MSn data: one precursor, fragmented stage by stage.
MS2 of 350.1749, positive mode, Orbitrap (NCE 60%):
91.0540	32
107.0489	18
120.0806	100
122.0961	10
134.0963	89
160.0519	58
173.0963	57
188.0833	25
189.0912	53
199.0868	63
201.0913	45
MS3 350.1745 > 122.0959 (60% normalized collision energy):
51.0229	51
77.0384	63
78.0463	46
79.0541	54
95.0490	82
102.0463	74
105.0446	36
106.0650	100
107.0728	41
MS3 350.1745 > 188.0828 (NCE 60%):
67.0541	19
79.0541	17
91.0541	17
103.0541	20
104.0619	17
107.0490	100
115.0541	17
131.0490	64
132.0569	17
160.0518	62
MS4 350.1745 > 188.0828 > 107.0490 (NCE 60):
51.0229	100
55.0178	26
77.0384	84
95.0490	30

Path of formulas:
C22H24NO3+ -(C14H12O3)-> C8H12N+
C22H24NO3+ -(C10H12NO)-> C12H12O2+
{"adduct": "[M+H]+", "formula": "C22H23NO3", "smiles": "O(CC(=O)Nc1cc(C)ccc1C)c1ccc2oc3c(c2c1)CCCC3"}
